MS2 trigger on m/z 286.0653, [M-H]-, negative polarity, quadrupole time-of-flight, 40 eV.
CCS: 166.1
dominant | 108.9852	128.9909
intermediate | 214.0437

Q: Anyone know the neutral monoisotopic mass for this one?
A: 287.0724
Q: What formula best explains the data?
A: C13H15ClFNO3
Q: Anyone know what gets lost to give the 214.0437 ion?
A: C3H4O2
Q: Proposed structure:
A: CC(C)N(CCC(=O)O)C(=O)c1ccc(Cl)c(F)c1
